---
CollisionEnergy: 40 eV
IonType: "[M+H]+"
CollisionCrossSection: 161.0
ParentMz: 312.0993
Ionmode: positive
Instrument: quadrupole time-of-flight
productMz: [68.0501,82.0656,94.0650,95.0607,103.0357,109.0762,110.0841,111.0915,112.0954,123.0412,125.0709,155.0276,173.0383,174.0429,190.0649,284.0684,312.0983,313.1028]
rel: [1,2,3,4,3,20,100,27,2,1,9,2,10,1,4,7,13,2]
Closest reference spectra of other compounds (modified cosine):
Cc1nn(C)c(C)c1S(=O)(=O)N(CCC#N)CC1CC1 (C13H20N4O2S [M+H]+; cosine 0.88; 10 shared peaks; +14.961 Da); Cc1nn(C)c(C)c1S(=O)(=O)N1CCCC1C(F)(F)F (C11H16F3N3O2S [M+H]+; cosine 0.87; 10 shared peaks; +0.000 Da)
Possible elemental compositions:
C11H16F3N3O2S (+1.6 ppm), C8H18ClN7O2S (-3.5 ppm), C11H19F2N3OS2 (-5.6 ppm); 50 CHNOPSFCl formulas within 10 ppm
Molecular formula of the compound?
C11H16F3N3O2S
Give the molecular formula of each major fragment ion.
284.0684 C9H13F3N3O2S+, 190.0649 C6H12N3O2S+, 173.0383 C6H9N2O2S+, 111.0915 C6H11N2+, 110.0841 C6H10N2+, 109.0762 C6H9N2+, 95.0607 C5H7N2+
Determine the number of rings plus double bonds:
4
Best-matching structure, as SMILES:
Cc1nn(C)c(C)c1S(=O)(=O)NC1(C(F)(F)F)CCC1
